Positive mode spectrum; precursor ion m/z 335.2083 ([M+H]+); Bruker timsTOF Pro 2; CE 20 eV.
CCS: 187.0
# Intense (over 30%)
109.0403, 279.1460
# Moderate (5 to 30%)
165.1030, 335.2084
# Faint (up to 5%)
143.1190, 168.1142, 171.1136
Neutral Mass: 334.2005
Neutral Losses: C4H8 (butene) to 279.1460
Formula: C17H26N4O3
Rdbe: 7
Groups: amide; imide; pyrazole
Smiles: C(C)(C)(C)n1cc(C(=O)N(CCC)C2CC(=O)N(C)C2=O)c(C)n1
Name: 1-tert-butyl-3-methyl-N-(1-methyl-2,5-dioxopyrrolidin-3-yl)-N-propyl-1H-pyrazole-4-carboxamide
